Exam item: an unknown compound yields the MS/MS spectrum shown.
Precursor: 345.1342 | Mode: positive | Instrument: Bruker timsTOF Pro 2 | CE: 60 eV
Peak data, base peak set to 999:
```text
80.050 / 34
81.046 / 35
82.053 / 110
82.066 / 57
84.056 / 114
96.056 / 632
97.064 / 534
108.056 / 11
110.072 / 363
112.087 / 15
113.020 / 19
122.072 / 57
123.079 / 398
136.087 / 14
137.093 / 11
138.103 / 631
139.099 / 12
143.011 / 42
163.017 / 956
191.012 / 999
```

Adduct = [M+H]+
Precursor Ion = C15H17F4N4O+
Fragments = 191.012 C8H3F4O+; 138.103 C7H12N3+; 122.072 C6H8N3+; 96.056 C4H6N3+; 84.056 C3H6N3+
Formula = C15H16F4N4O
Rdbe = 8
Groups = amide, benzene ring, trifluoromethyl, aryl fluoride
Smiles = Cc1nnc(C(NC(=O)c2cccc(C(F)(F)F)c2F)C(C)C)[nH]1
